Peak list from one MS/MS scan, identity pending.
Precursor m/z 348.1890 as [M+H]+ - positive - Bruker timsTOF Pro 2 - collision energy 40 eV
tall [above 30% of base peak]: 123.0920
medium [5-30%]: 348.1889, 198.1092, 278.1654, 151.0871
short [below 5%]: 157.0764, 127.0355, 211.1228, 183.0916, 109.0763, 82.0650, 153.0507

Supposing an [M+H]+ ion, M works out to 348.1890 - 1.0073 = 347.1817 Da.
Accurate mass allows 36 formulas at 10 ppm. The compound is C19H23F2N3O (+2.3 ppm, 9 rings plus double bonds).
Reading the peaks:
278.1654 C18H20N3+, loss of CH4F2O
198.1092 C11H14F2N+, loss of C8H10N2O
151.0871 C8H11N2O+, loss of C11H13F2N
127.0355 C7H5F2+, loss of C12H19N3O
123.0920 C7H11N2+, loss of C12H13F2NO
The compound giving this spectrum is 1-[3-(2,5-difluorophenyl)piperidin-1-yl]-2-(1,3,5-trimethyl-1H-pyrazol-4-yl)ethan-1-one, C19H23F2N3O, SMILES n1(C)nc(C)c(CC(=O)N2CCCC(c3cc(F)ccc3F)C2)c1C.
The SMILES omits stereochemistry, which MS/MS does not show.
